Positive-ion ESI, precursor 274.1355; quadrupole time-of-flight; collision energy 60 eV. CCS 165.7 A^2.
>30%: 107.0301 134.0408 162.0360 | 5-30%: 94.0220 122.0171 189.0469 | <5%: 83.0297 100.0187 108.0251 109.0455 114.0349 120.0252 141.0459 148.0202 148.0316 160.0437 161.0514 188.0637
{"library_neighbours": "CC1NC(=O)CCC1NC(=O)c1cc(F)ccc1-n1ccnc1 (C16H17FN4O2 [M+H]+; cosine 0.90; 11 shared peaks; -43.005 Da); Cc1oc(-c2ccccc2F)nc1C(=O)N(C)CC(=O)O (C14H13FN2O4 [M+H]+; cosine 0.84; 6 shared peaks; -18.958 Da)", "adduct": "[M+H]+", "formula": "C15H16FN3O", "precursor_ion": "C15H17FN3O+", "groups": "amide; benzene ring; imidazole; aryl fluoride", "smiles": "O=C(NC1CCCC1)c1cc(F)ccc1-n1ccnc1"}
